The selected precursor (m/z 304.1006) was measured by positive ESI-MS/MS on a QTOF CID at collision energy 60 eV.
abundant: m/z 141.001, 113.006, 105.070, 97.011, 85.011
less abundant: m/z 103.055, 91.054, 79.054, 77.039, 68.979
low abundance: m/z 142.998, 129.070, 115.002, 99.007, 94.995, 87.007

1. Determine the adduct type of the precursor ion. [M+H]+
2. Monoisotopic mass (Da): 303.0929
3. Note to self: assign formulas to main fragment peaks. 113.006 C5H5OS+, 105.070 C8H9+, 97.011 C5H5S+
4. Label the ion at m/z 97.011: C5H5S+
5. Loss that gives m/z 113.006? C11H13NO2
6. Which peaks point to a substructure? 91.054 = benzyl/tropylium, 77.039 = phenyl
7. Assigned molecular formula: C16H17NO3S
8. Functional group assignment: carboxylic acid, amide, benzene ring, thiophene
9. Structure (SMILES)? CC(CC(=O)NCc1ccc(C(=O)O)s1)c1ccccc1
